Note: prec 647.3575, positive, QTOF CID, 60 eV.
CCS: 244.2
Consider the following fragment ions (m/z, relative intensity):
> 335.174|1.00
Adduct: [2M+Na]+
Formula: C19H24N2O2
Fragments: 335.174 C19H24N2NaO2+
